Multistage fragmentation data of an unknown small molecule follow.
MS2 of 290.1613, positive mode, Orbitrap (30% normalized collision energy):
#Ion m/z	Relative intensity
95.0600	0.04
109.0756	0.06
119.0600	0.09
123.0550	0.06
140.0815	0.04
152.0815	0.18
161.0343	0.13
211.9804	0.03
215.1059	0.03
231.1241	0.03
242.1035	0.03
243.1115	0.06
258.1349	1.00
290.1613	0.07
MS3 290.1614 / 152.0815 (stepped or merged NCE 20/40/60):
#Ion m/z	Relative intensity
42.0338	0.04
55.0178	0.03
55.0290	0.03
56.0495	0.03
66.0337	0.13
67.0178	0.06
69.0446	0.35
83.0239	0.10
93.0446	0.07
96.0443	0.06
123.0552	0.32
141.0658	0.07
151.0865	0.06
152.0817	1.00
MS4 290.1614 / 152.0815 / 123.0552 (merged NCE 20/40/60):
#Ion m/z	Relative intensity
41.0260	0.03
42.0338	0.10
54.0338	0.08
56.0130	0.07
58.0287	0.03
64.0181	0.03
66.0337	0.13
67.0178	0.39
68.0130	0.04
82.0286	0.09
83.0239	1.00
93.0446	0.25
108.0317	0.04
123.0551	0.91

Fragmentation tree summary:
C14H20N5O2+, minus C7H10N2O gives C7H10N3O+, minus CH3N gives C6H7N2O+
Adduct: [M+H]+
Formula: C14H19N5O2
Smiles: COc1cc(C)nc(N2CC(OC)(c3ccnn3C)C2)n1
